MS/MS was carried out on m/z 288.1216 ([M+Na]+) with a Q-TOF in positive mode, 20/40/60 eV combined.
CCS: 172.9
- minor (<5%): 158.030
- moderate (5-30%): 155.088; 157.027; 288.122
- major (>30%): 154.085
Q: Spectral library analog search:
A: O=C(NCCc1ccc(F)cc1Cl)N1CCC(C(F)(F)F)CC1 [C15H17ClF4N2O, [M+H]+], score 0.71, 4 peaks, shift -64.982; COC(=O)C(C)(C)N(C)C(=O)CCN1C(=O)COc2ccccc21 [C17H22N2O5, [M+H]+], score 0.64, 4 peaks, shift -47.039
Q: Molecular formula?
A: C14H19NO4
Q: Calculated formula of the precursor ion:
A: C14H19NNaO4+
Q: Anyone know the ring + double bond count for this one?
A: 6
Q: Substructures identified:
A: ester; amide; phenol; benzene ring
Q: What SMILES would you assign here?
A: Cc1ccc(C(=O)OCC(=O)NC(C)(C)C)c(O)c1
Q: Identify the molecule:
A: (tert-butylcarbamoyl)methyl 2-hydroxy-4-methylbenzoate
